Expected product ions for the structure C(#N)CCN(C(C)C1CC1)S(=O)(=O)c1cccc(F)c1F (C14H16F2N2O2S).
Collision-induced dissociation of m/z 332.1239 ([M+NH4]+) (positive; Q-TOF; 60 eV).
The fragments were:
63.0240 [3];
69.0708 [15] C5H9+;
95.0501 [3];
113.0201 [100] C6H3F2+;
141.0263 [16];
176.9812 [9] C6H3F2O2S+
